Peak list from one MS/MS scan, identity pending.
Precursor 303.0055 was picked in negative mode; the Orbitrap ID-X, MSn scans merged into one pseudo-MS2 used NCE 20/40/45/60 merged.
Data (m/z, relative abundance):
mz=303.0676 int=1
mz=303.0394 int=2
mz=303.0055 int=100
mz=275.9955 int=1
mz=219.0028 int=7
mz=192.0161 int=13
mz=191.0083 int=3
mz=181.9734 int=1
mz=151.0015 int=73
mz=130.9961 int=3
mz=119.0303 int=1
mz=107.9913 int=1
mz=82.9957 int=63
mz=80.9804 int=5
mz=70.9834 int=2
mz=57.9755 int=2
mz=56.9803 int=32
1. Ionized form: [M-H]-
2. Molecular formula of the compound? C14H9FN2OS2
3. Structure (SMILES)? O=C(Nc1nc(-c2ccc(F)cc2)cs1)c1cccs1
